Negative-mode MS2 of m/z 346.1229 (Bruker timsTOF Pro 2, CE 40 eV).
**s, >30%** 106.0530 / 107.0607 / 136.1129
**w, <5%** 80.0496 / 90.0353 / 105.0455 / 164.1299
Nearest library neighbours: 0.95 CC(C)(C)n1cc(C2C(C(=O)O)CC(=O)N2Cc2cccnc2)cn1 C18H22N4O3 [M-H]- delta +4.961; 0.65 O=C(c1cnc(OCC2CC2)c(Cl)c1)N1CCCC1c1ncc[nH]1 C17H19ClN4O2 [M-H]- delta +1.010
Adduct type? [M-H]-
Which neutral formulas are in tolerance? C17H21N3O3S (-0.5 ppm), C13H24ClF2NO5 (-2.7 ppm), C14H22ClF4NO2 (+7.7 ppm), C15H18FN7S (-7.7 ppm), C18H19F2N3S (+9.8 ppm); 71 CHNOPSFCl formulas within 10 ppm
Chemical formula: C17H21N3O3S
Note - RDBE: 9
Which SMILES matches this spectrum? n1(C(C)(C)C)cc(C2C(C(=O)O)CC(=O)N2Cc2ccsc2)cn1
What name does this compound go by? 2-(1-tert-butyl-1H-pyrazol-4-yl)-5-oxo-1-[(thiophen-3-yl)methyl]pyrrolidine-3-carboxylic acid
